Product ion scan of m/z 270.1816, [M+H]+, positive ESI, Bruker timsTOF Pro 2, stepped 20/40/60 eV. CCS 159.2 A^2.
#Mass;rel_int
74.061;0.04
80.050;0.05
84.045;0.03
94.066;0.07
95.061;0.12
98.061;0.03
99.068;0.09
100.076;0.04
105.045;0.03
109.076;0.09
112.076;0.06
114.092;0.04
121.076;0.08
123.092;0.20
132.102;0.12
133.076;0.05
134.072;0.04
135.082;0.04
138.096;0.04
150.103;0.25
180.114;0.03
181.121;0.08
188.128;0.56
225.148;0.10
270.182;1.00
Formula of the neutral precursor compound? C13H23N3O3
Structure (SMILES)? COCC(O)CN1CCOC(C)(c2cnn(C)c2)C1
